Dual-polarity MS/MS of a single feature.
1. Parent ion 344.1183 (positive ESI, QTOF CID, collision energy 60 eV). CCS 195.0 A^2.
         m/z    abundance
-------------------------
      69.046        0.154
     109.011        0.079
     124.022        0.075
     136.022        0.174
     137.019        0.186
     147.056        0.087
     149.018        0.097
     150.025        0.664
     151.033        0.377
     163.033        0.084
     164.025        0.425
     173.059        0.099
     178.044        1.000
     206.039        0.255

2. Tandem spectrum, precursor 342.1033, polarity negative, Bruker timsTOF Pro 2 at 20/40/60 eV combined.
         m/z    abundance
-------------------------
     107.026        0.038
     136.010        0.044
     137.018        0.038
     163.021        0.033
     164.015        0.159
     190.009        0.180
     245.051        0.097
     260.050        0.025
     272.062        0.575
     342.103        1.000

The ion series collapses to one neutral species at 343.1110 from 344.1183 as [M+H]+; 343.1106 from 342.1033 as [M-H]-.
1. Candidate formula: C16H17N5O2S
2. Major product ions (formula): from the [M-H]- precursor, 272.062 C12H10N5OS-, 190.009 C8H4N3OS-, 107.026 C5H3N2O-
3. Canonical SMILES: CCCC(=O)Nc1nc2ccc(NC(=O)Cn3ccnc3)cc2s1
